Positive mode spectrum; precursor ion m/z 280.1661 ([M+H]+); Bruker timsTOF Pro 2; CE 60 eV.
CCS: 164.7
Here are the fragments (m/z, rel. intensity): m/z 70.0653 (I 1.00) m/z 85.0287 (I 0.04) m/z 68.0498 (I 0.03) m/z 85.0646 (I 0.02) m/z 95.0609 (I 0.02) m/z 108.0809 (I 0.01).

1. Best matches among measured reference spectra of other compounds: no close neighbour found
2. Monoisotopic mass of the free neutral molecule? 279.1583
3. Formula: C14H21N3O3
4. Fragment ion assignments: 85.0287 C4H5O2+; 70.0653 C4H8N+; 68.0498 C4H6N+
5. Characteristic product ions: 70.0653 = pyrrolinium (proline/pyrrolidine immonium)
6. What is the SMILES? CCOC1CC1C(=O)N1CCCC1c1noc(CC)n1
7. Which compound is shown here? 3-[1-(2-ethoxycyclopropanecarbonyl)pyrrolidin-2-yl]-5-ethyl-1,2,4-oxadiazole
